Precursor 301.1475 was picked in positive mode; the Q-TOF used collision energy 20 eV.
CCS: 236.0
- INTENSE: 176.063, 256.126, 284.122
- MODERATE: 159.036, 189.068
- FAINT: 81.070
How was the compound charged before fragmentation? [M+H]+. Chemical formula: C13H18F2N4O2. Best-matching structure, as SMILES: Cn1nc(C(=O)NCC2(C(N)=O)CCCC2)cc1C(F)F. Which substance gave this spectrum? N-[(1-carbamoylcyclopentyl)methyl]-5-(difluoromethyl)-1-methyl-1H-pyrazole-3-carboxamide.
